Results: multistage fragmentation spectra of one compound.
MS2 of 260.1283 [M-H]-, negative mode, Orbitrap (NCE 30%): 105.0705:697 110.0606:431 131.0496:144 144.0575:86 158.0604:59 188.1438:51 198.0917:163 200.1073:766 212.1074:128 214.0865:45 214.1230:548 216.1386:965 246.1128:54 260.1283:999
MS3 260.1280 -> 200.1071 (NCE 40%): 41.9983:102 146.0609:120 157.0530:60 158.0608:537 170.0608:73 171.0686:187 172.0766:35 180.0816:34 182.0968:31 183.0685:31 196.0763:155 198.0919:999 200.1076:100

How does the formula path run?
C15H18NO3- -(C2H4O2)-> C13H14NO-
FORMULA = C15H19NO3
SMILES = Cc1cccc(C(=O)N2CCCCC2C(=O)O)c1C
NAME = 1-(2,3-DIMETHYLBENZOYL)PIPERIDINE-2-CARBOXYLIC ACID
